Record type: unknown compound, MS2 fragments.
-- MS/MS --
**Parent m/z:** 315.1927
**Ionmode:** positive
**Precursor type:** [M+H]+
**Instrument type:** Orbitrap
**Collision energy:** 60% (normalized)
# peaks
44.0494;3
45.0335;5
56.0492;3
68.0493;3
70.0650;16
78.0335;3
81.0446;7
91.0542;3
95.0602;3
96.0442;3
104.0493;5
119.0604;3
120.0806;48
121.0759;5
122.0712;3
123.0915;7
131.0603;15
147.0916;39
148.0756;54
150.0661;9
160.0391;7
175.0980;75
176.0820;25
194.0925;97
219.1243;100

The [M+H]+ assignment implies a neutral mass of 315.1927 - 1.0073 = 314.1854 Da.
How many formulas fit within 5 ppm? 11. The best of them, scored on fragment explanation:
C16H22N6O -0.3 ppm, 81%
C8H24ClFN10 -1.2 ppm, 46%
C16H30N2S2 +1.2 ppm, 37%
C13H23FN6O2 -3.9 ppm, 59%
C15H26N2O5 +4.0 ppm, 20%
Fragments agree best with C16H22N6O, which has 9 rings plus double bonds and a -0.3 ppm error.
Given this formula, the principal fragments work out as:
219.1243 C11H15N4O+, loss of C5H8N2
176.0820 C9H10N3O+, loss of C7H13N3
175.0980 C9H11N4+, loss of C7H12N2O
150.0661 C7H8N3O+, loss of C9H15N3
131.0603 C8H7N2+, loss of C8H16N4O
123.0915 C7H11N2+, loss of C9H12N4O
104.0493 C7H6N+, loss of C9H17N5O
81.0446 C4H5N2+, loss of C12H18N4O
70.0650 C4H8N+, loss of C12H15N5O; pyrrolinium (proline/pyrrolidine immonium)
Which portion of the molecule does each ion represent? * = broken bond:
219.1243 *CCNC(=O)c1ccc(N2CCCC2)nn1
176.0820 *C(=O)c1ccc(N2CCCC2)nn1
123.0915 *CCn1nc(C)cc1C
70.0650 *N1CCCC1
Compound: Cc1cc(C)n(CCNC(=O)c2ccc(N3CCCC3)nn2)n1; Formula: C16H22N6O
